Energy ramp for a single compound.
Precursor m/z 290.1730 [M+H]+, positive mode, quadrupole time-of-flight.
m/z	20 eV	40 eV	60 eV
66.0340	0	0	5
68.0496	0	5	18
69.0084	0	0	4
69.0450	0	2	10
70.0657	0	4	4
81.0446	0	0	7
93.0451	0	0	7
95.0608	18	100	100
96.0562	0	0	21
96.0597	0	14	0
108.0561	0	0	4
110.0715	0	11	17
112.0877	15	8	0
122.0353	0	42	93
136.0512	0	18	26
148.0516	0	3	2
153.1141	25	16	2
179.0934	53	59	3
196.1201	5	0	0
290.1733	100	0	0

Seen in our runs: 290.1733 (C13H20N7O+) tops the low-energy scan, 95.0608 (C5H7N2+) tops the high-energy scan.
Peak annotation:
179.0934 C8H11N4O+, 153.1141 C7H13N4+, 136.0512 C6H6N3O+, 122.0353 C5H4N3O+, 112.0877 C5H10N3+, 110.0715 C5H8N3+, 96.0562 C4H6N3+, 95.0608 C5H7N2+
Candidate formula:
C13H19N7O
Elucidated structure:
CN1CCn2nc(NC(=O)NCCc3cn[nH]c3)cc2C1
Which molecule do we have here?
3-{5-methyl-4H,5H,6H,7H-pyrazolo[1,5-a]pyrazin-2-yl}-1-[2-(1H-pyrazol-4-yl)ethyl]urea
